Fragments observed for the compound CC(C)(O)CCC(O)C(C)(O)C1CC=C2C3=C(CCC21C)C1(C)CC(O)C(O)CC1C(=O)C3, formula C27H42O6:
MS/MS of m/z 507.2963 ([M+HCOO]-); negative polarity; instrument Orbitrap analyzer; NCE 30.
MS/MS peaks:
mzs <- c(44.998, 461.290, 159.102, 301.180, 291.123, 275.128)
intensities <- c(100, 43, 37, 30, 4, 3)
ion <- c(NA, "C27H41O6-", "C8H15O3-", "C19H25O3-", NA, NA)
